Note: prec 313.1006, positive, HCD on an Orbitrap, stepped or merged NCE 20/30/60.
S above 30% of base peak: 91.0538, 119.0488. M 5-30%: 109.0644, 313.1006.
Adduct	[M+H]+
Formula	C17H16N2O2S
Fragments	119.0488 C8H7O+; 91.0538 C7H7+
Smiles	c1cccc(C)c1C(=O)Nc1nc2ccc(OCC)cc2s1
